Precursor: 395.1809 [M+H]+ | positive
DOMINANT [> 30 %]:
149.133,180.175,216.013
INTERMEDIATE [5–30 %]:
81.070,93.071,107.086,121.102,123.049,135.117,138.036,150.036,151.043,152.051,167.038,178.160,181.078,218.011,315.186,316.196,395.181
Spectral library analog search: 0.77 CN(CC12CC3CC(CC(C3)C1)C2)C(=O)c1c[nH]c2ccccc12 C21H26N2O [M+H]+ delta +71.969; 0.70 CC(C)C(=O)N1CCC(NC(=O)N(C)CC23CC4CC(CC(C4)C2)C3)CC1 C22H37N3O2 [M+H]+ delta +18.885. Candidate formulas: C20H27FN2O3S (+2.5 ppm), C20H27F5S (-4.4 ppm), C10H29ClFN8O3P (-9.3 ppm); 108 CHNOPSFCl formulas within 10 ppm. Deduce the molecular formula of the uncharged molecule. C20H27FN2O3S. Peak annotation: 316.196 C19H25FN2O+, 315.186 C19H24FN2O+, 216.013 C8H7FNO3S+, 181.078 C9H10FN2O+, 180.175 C12H22N+, 152.051 C8H7FNO+, 138.036 C7H5FNO+, 81.070 C6H9+. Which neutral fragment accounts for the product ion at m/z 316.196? CH3O2S. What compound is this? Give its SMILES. O=S(C)(=O)Nc1ccc(F)cc1C(=O)N(C)CC12CC3CC(CC(C3)C1)C2. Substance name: N-[(adamantan-1-yl)methyl]-5-fluoro-2-methanesulfonamido-N-methylbenzamide. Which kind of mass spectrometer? Bruker timsTOF Pro 2. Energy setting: 40 eV. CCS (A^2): 190.8.
